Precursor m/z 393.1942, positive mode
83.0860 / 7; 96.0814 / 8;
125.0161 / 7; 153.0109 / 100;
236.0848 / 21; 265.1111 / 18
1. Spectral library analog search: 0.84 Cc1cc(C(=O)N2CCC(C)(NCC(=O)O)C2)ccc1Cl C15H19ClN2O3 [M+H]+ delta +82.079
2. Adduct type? [M+H]+
3. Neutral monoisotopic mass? 392.1867
4. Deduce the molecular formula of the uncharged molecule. C21H29ClN2O3
5. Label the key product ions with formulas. 265.1111 C14H18ClN2O+, 236.0848 C13H15ClNO+, 153.0109 C8H6ClO+, 96.0814 C6H10N+, 83.0860 C6H11+
6. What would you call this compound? 3-chloro-N-{[1-(3,3-dimethylcyclobutanecarbonyl)-4-hydroxypiperidin-4-yl]methyl}-2-methylbenzamide
7. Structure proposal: Cc1c(Cl)cccc1C(=O)NCC1(O)CCN(C(=O)C2CC(C)(C)C2)CC1
8. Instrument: Bruker timsTOF Pro 2
9. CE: 40 eV
10. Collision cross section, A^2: 205.3
